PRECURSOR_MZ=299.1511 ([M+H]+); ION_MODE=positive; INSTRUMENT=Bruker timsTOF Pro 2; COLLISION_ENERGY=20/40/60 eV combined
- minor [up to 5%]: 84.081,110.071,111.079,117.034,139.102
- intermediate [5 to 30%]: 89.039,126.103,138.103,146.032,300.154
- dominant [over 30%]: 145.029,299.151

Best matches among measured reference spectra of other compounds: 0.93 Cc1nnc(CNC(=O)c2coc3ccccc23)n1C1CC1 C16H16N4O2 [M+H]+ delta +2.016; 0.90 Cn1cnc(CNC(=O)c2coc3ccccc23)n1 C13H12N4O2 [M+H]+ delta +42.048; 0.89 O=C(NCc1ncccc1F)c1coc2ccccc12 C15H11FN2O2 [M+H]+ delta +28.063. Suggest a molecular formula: C16H18N4O2. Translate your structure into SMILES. CC(C)c1nnc(CNC(=O)c2coc3ccccc23)n1C.
